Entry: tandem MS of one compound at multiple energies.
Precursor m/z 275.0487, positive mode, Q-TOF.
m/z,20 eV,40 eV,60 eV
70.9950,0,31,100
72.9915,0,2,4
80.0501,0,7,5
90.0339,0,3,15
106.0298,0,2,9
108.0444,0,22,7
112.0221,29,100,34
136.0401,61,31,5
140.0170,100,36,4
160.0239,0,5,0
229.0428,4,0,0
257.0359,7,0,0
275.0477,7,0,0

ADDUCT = [M+H-CH3OH]+
FRAGMENTS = 140.0170 C6H6NOS+; 136.0401 C7H6NO2+; 112.0221 C5H6NS+; 108.0444 C6H6NO+; 90.0339 C6H4N+
FORMULA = C14H14N2O4S
SMILES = O(C)C(=O)c1cccc(NC(=O)Cc2csc(C)n2)c1O
